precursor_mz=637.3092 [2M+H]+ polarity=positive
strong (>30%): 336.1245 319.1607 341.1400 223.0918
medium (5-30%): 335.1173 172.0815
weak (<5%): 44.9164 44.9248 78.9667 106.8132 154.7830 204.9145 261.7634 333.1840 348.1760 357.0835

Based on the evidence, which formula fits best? C16H22N4OS. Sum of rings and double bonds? 8. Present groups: amide; pyrrolidine; pyrazole; thiazole. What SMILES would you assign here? Cc1nn(C)cc1C1CCCN1C(=O)c1csc(C(C)C)n1. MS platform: Bruker timsTOF Pro 2. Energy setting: stepped 20/40/60 eV. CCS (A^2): 248.0.
